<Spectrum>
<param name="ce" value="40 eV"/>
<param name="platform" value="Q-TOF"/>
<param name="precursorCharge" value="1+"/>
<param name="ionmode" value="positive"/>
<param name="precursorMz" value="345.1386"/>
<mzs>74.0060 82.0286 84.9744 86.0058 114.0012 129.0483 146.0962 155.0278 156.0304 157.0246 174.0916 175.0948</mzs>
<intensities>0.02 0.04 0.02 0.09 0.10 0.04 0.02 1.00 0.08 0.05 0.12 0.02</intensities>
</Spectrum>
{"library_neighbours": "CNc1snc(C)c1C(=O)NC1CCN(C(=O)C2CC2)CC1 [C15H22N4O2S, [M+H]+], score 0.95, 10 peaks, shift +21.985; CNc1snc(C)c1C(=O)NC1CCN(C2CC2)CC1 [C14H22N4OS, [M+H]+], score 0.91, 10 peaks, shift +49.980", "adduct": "[M+H]+", "formula": "C17H20N4O2S", "name": "3-methyl-5-(methylamino)-N-{[3-(2-oxopyrrolidin-1-yl)phenyl]methyl}-1,2-thiazole-4-carboxamide", "smiles": "CNc1snc(C)c1C(=O)NCc1cccc(N2CCCC2=O)c1"}
